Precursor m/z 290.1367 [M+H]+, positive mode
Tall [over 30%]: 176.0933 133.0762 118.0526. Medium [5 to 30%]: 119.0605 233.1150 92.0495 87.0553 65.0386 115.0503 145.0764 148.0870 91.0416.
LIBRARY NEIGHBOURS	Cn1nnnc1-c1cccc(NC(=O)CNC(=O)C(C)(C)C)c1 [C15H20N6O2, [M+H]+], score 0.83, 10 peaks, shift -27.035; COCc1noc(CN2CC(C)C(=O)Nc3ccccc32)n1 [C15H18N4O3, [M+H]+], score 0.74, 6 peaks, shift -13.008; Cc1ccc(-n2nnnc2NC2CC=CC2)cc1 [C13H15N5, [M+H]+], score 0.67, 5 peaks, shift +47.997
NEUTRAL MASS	289.1287
FORMULA	C12H15N7O2
PRECURSOR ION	C12H16N7O2+
SMILES	C(=O)(CN)NCC(=O)Nc1cccc(-c2nnnn2C)c1
INSTRUMENT	Orbitrap ID-X, MSn scans merged into one pseudo-MS2
COLLISION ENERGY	NCE 15/20/40/60 merged
